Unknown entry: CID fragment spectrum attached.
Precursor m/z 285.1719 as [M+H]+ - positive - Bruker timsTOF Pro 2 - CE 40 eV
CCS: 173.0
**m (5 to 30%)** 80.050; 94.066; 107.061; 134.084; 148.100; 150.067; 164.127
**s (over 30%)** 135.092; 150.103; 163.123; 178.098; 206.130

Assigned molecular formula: C16H20N4O
Top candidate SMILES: CCN(CC)c1ccc(CNC(=O)c2ccccn2)cn1
